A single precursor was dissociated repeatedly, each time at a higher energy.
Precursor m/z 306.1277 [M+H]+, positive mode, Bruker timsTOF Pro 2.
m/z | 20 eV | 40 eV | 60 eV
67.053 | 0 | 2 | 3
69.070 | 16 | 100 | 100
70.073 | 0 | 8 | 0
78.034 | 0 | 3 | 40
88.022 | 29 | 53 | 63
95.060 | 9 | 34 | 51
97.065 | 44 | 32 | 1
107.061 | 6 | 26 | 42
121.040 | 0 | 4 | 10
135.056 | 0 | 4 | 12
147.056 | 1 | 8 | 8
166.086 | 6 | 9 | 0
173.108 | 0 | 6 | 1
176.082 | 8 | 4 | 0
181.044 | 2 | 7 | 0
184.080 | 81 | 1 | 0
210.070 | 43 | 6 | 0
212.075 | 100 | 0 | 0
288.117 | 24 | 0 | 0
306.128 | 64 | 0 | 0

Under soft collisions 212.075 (C10H14NO2S+) leads; under hard collisions 69.070 (C5H9+) leads.
1. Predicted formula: C15H19N3O2S
2. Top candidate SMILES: O=C(Nc1ccccn1)C1CSCN1C(=O)C1CCCC1
